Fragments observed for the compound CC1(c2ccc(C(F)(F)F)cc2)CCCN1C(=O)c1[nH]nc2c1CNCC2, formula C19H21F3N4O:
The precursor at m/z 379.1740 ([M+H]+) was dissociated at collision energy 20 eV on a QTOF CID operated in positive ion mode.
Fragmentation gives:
big peaks (> 30 %):
379.1747 [C19H22F3N4O+] 339.1622 [C19H20FN4O+]
mid-size peaks (5–30 %):
359.1686 [C19H21F2N4O+] 319.1550 [C19H19N4O+] 213.0889 [C12H12F3+] 150.0665 [C7H8N3O+]
small peaks (≤ 5 %):
377.1603 167.0931 [C7H11N4O+]
Ion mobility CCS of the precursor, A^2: 179.6
